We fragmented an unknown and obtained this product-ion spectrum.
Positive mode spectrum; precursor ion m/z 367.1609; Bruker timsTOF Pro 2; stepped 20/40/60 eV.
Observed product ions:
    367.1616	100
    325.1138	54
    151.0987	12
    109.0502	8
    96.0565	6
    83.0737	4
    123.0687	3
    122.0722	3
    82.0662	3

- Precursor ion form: [M+H]+
- Write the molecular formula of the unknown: C17H23FN4O2S
- Which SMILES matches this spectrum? Cc1c(F)cccc1S(=O)(=O)N1CCCC(c2nncn2C(C)C)C1
